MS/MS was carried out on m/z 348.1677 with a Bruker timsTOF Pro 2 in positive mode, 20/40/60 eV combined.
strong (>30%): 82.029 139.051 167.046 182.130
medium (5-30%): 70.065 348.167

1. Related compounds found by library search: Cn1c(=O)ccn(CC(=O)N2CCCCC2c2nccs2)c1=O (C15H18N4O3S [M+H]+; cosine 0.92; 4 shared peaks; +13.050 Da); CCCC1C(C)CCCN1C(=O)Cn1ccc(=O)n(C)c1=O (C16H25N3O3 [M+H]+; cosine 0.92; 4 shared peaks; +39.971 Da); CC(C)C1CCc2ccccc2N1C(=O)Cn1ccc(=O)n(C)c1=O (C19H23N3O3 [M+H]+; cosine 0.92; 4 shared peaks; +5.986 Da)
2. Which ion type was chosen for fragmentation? [M+H]+
3. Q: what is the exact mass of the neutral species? 347.1594
4. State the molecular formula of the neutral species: C16H21N5O4
5. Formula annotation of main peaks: 167.046 C7H7N2O3+; 139.051 C6H7N2O2+; 82.029 C4H4NO+
6. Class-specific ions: 70.065 = pyrrolinium (proline/pyrrolidine immonium)
7. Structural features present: amide, pyrrolidine, pyrimidine
8. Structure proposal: CC(C)c1nc(C2CCCN2C(=O)Cn2ccc(=O)n(C)c2=O)no1
